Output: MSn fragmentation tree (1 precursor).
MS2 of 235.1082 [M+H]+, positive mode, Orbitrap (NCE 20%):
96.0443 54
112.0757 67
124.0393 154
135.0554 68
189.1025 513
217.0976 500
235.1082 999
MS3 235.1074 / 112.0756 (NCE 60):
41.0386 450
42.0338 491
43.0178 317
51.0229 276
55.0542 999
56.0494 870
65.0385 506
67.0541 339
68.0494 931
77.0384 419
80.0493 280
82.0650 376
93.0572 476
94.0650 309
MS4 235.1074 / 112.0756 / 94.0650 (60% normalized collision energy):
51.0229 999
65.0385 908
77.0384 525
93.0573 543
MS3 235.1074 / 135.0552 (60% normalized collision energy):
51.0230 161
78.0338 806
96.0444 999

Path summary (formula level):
C12H15N2O3+, minus C6H5NO2 gives C6H10NO+, minus H2O gives C6H8N+
C12H15N2O3+, minus C5H8O2 gives C7H7N2O+
{"formula": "C12H14N2O3", "smiles": "OC(=O)C1CCN(C(=O)c2ccccn2)CC1"}
